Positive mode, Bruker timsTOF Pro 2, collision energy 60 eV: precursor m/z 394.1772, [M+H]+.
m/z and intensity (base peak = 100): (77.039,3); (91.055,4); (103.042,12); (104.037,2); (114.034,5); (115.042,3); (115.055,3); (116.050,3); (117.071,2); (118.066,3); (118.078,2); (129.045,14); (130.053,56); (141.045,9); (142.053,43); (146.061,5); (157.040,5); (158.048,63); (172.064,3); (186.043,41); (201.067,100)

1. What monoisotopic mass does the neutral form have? 393.1689
2. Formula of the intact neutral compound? C22H23N3O4
3. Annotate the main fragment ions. 201.067 C11H9N2O2+, 186.043 C10H6N2O2+, 158.048 C9H6N2O+, 142.053 C9H6N2+, 130.053 C8H6N2+
4. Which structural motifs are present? ester; amide; methoxy; benzene ring; pyrazole
5. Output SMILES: COC(=O)C(C)(C)c1ccc(NC(=O)c2ccn(-c3cccc(OC)c3)n2)cc1
